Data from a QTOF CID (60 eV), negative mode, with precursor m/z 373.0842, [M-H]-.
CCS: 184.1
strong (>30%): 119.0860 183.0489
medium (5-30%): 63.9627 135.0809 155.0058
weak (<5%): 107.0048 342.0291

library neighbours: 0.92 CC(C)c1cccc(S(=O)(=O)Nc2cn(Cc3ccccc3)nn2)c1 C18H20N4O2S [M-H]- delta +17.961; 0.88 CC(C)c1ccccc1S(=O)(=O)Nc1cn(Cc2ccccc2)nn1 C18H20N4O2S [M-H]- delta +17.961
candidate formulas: C16H17F3N2O3S (+0.7 ppm), C12H21Cl2FN4O4 (-2.4 ppm), C26H14O3 (-7.5 ppm); 152 CHNOPSFCl formulas within 10 ppm
formula: C16H17F3N2O3S
precursor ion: C16H16F3N2O3S-
fragments: 183.0489 C9H11O2S-, 119.0860 C9H11-, 63.9627 O2S-
groups: methoxy; sulfonamide; benzene ring; pyridine; trifluoromethyl
smiles: FC(F)(F)c1nc(OC)ccc1NS(=O)(=O)c1ccc(C(C)C)cc1
